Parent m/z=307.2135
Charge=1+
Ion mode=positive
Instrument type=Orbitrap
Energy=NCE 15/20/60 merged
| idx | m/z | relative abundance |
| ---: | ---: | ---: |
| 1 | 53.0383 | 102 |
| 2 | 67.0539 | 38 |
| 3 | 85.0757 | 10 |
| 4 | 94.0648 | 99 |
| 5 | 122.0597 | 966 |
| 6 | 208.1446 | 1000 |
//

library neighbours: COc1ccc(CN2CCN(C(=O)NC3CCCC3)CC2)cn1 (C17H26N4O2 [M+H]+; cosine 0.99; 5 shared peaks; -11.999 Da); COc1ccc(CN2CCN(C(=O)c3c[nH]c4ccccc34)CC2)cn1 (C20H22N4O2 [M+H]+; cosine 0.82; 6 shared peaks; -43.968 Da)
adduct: [M+H]+
formula: C16H26N4O2
precursor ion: C16H27N4O2+
fragments: 208.1446 C11H18N3O+, 122.0597 C7H8NO+, 94.0648 C6H8N+, 67.0539 C5H7+, 53.0383 C4H5+
groups: methoxy, tertiary amine, urea, pyridine, piperazine
smiles: O=C(NC(C)(C)C)N1CCN(Cc2ccc(OC)nc2)CC1
name: N-TERT-BUTYL-4-[(6-METHOXYPYRIDIN-3-YL)METHYL]PIPERAZINE-1-CARBOXAMIDE
